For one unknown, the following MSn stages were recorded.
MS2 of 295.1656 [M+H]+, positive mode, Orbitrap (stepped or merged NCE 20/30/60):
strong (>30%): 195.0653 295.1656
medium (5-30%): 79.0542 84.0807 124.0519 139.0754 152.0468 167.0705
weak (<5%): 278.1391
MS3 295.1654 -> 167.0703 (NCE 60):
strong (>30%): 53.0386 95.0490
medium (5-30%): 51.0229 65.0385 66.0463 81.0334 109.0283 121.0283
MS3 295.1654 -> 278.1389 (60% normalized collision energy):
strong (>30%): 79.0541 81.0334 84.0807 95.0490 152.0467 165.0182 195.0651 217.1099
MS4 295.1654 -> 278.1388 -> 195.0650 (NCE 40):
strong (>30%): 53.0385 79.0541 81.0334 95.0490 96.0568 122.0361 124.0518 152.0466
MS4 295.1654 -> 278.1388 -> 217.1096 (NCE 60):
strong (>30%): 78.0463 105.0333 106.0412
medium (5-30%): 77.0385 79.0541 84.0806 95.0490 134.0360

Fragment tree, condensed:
C15H23N2O4+ -(C6H12N2O)-> C9H11O3+
C15H23N2O4+ -(H3N)-> C15H20NO4+ -(C5H9N)-> C10H11O4+
C15H23N2O4+ -(H3N)-> C15H20NO4+ -(C2H5O2)-> C13H15NO2+
- Formula: C15H22N2O4
- Best-matching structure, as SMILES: O(C)c1cc(C(=O)NC2CCCNC2)cc(OC)c1OC
- State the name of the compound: troxipide
